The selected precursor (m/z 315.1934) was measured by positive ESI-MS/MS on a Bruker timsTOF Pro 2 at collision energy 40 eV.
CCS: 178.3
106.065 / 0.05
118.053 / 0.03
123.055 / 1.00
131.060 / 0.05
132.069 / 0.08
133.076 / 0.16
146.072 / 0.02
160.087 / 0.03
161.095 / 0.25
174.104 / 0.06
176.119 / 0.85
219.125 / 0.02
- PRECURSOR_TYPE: [M+H]+
- Elemental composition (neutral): C16H22N6O
- Precursor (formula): C16H23N6O+
- Label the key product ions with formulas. 176.119 C10H14N3+, 133.076 C8H9N2+, 123.055 C6H7N2O+
- Structure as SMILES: Cc1nn(C)cc1C(=O)N1CCCC1c1ccc(N(C)C)nn1
